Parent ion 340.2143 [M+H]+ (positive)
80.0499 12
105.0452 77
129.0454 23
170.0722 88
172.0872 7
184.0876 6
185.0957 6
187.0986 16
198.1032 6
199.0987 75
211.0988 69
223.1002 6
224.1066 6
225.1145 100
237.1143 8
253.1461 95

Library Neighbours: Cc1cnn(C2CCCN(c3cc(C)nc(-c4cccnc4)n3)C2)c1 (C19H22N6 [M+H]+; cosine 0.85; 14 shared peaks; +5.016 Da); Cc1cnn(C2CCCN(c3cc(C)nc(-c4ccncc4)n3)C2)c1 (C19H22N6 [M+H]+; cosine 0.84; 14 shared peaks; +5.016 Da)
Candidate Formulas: C11H27ClFN9 (+2.4 ppm), C19H25N5O (+3.3 ppm), C13H27F2N5O3 (-3.5 ppm), C15H30FNO6 (+3.9 ppm), C11H29N7O3S (+5.2 ppm); 20 CHNOPSFCl formulas within 10 ppm
Formula: C19H25N5O
Fragments: 253.1461 C15H17N4+; 225.1145 C13H13N4+; 199.0987 C11H11N4+; 170.0722 C10H8N3+; 105.0452 C6H5N2+
Neutral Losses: C4H9NO (morpholine) to 253.1461
Smiles: C1COCCN1CC1CCCN1c1cc(C)nc(-c2ccncc2)n1
Instrument: Bruker timsTOF Pro 2
Collision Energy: 60 eV
Ccs: 179.8
